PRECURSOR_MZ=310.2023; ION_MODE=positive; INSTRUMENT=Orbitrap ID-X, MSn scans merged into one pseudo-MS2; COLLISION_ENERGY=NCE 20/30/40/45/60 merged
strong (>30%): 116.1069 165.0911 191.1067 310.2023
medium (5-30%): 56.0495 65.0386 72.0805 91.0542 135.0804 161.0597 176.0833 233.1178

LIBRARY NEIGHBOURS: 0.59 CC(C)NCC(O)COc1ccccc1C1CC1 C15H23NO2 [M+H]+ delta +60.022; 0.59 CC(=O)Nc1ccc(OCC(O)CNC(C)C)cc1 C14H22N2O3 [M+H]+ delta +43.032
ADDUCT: [M+H]+
NEUTRAL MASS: 309.1940
FORMULA: C17H27NO4
PRECURSOR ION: C17H28NO4+
FRAGMENTS: 191.1067 C12H15O2+; 165.0911 C10H13O2+; 116.1069 C6H14NO+
GROUPS: ester; alcohol; secondary amine; benzene ring
NAME: Metipranolol
SMILES: CC(=O)Oc1c(C)cc(OCC(O)CNC(C)C)c(C)c1C
